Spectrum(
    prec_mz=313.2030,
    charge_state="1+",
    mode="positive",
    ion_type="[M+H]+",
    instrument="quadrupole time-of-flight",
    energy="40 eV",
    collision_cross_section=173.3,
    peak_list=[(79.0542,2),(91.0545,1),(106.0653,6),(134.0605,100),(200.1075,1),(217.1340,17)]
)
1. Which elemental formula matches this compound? C18H24N4O
2. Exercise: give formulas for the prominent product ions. 217.1340 C13H17N2O+; 134.0605 C8H8NO+; 106.0653 C7H8N+
3. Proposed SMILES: Cc1cc(C)n(CC2CCCN2Cc2cccc(C(N)=O)c2)n1
